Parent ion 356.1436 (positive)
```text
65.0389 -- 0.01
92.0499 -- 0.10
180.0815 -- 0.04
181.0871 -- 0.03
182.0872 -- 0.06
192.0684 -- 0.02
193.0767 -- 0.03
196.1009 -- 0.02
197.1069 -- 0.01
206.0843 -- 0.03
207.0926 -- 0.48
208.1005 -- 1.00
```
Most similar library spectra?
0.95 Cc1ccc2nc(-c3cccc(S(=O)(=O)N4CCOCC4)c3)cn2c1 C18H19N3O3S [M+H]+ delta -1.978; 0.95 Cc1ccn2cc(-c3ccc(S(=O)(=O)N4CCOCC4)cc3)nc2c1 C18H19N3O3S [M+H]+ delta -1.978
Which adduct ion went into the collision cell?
[M+H]+
Which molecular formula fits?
C19H21N3O2S
Report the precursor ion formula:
C19H22N3O2S+
Index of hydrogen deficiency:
11
Identify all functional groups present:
sulfonamide; benzene ring; pyridine; piperidine; imidazole
Propose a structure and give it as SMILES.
Cc1ccc2nc(-c3ccc(S(=O)(=O)N4CCCCC4)cc3)cn2c1
Which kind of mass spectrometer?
Bruker timsTOF Pro 2
Energy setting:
60 eV
Collision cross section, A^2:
193.8
